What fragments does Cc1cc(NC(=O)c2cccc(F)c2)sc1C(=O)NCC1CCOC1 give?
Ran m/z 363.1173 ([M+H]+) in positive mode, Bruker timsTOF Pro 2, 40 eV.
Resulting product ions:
95.0298 [7] "C6H4F+",
123.0247 [100] "C7H4FO+",
141.0011 [2],
262.0333 [21] "C13H9FNO2S+"
CCS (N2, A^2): 189.4
